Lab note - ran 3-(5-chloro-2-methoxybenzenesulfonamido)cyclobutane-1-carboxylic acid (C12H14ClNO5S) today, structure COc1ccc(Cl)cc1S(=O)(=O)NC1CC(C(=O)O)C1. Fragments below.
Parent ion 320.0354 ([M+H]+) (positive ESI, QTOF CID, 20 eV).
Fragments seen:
peak_mz = np.array([81.0344,99.0449,110.9998,113.0163,141.0109,157.0051,204.9725,221.9992])
intensity = np.array([4.0,33.9,2.4,4.9,3.5,5.3,100.0,7.8])
